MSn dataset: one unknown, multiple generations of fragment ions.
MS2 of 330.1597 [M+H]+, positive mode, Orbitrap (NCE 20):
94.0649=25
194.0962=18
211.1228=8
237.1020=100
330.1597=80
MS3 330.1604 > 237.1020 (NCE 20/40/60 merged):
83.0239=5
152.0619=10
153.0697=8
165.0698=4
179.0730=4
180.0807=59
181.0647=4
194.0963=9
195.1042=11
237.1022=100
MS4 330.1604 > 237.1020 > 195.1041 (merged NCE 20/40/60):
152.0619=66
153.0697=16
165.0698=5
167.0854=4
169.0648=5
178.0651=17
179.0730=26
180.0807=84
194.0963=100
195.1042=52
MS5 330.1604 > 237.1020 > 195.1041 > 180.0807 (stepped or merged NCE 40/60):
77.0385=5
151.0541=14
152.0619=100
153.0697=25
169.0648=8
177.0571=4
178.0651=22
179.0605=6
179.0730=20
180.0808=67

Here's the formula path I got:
C21H20N3O+ -(C6H7N)-> C15H13N2O+ -(CNO)-> C14H13N+ -(CH3)-> C13H10N+
1. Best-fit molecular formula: C21H19N3O
2. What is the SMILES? CC(=NNC(=O)Nc1ccccc1)c1ccc(-c2ccccc2)cc1
